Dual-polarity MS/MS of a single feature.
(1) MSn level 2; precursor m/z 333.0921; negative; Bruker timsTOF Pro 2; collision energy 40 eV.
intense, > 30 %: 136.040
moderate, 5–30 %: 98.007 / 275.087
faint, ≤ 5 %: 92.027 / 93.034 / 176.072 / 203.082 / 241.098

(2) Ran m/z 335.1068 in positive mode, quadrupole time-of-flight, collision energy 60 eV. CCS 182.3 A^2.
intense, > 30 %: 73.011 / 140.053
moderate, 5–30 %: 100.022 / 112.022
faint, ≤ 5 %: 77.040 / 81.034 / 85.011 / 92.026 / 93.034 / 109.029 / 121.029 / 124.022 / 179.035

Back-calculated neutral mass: 334.0994 from 333.0921 as [M-H]-; 334.0995 from 335.1068 as [M+H]+.
Assigned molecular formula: C16H18N2O4S. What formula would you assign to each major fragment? from the [M+H]+ precursor, 140.053 C7H10NS+; 100.022 C4H6NS+. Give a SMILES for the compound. Cc1cnc(C(C)(C)NC(=O)c2cccc(OCC(=O)O)c2)s1. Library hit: 2-(3-{[2-(5-methyl-1,3-thiazol-2-yl)propan-2-yl]carbamoyl}phenoxy)acetic acid.
